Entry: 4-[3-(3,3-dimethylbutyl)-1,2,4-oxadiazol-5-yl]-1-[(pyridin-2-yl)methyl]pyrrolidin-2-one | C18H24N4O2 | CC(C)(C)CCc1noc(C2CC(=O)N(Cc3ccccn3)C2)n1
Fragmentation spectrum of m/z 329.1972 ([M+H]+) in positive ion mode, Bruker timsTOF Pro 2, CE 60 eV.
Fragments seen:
masses: [65.0393, 92.0499, 93.0572, 109.0763, 121.0763, 130.0661, 131.0610, 147.0921]
heights: [4, 100, 23, 6, 15, 3, 2, 3]
assignment: [null, "C6H6N+", "C6H7N+", "C6H9N2+", "C7H9N2+", "C9H8N+", "C8H7N2+", "C9H11N2+"]
